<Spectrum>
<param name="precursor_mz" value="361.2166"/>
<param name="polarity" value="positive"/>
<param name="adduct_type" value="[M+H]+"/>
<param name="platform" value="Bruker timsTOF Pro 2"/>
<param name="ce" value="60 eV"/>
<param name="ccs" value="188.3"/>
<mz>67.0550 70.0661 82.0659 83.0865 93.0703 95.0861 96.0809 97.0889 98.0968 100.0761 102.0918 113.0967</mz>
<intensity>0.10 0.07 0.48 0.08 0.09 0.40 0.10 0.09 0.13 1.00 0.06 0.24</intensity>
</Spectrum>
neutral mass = 360.2083
precursor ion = C17H33N2O4S+
fragments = 113.0967 C7H13O+, 100.0761 C5H10NO+, 98.0968 C6H12N+, 95.0861 C7H11+, 82.0659 C5H8N+
diagnostic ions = 100.0761 = methylene-morpholinium
formula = C17H32N2O4S
rdbe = 3
groups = tertiary amine; sulfonamide; piperidine; morpholine
smiles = O=S(=O)(CCC1CCOCC1)N1CCCC(CN2CCOCC2)C1
